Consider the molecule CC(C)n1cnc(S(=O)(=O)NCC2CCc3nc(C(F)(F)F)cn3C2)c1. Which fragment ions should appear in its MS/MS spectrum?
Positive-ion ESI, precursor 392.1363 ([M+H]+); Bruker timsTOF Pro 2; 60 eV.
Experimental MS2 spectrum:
mz,intensity,formula
130.991,100,C3H3N2O2S+
150.040,32,
163.067,37,C9H8FN2+
168.050,22,
169.057,23,C8H7F2N2+
173.038,61,
183.073,63,C9H9F2N2+
189.064,49,C8H8F3N2+
Ion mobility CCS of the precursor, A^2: 186.1
